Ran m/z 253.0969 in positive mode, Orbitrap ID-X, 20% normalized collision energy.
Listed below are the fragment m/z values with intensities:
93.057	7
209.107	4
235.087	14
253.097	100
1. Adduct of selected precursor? [M+H]+
2. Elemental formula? C15H12N2O2
3. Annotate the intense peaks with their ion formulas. 235.087 C15H11N2O+; 209.107 C14H13N2+; 93.057 C6H7N+
4. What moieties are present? carboxylic acid; benzene ring; pyridine; indole
5. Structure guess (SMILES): O=C(O)c1cc2ccccc2n1Cc1ccncc1
